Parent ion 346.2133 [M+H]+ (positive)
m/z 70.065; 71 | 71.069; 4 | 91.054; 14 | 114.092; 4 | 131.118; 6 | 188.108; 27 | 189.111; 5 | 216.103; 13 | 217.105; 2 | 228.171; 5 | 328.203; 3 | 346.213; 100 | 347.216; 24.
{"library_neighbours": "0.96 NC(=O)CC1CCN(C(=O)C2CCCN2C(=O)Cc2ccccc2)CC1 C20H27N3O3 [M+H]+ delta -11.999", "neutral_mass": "345.2052", "candidate_formulas": "C16H28FN3O4 (-1.0 ppm), C10H29FN7O3P (+1.9 ppm), C19H27N3O3 (+2.3 ppm), C14H28ClN7O (+4.7 ppm), C19H27F4N (-5.6 ppm); 26 CHNOPSFCl formulas within 10 ppm", "formula": "C19H27N3O3", "fragments": "328.203 C19H26N3O2+; 228.171 C11H22N3O2+; 216.103 C13H14NO2+; 188.108 C12H14NO+; 131.118 C6H15N2O+; 114.092 C6H12NO+; 91.054 C7H7+; 70.065 C4H8N+", "diagnostic_ions": "91.054 = benzyl/tropylium; 70.065 = pyrrolinium (proline/pyrrolidine immonium)", "smiles": "CN1CCOC(CNC(=O)C2CCCN2C(=O)Cc2ccccc2)C1", "instrument": "Bruker timsTOF Pro 2", "collision_energy": "stepped 20/40/60 eV", "ccs": "175.0"}
